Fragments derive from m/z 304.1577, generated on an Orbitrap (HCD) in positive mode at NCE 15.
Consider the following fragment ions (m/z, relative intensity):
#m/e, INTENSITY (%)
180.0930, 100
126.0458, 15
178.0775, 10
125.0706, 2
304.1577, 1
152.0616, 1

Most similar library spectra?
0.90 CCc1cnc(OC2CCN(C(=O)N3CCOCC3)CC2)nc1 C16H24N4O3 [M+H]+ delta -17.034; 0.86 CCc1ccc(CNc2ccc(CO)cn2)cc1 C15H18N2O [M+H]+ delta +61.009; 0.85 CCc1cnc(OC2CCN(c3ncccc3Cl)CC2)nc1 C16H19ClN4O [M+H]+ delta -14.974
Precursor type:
[M+H]+
Candidate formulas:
C14H25NO4S (0.0 ppm), C7H20ClF2N9 (+2.0 ppm), C15H18FN5O (+2.9 ppm), C15H21N5S (-4.4 ppm); 11 CHNOPSFCl formulas within 5 ppm
Deduce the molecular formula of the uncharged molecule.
C15H18FN5O
Fragment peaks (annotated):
180.0930 C9H11FN3+; 178.0775 C9H9FN3+; 126.0458 C5H5FN3+
What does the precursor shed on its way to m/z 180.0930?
C6H8N2O
Compound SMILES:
CCc1cnc(OC2CCN(c3ncc(F)cn3)CC2)nc1
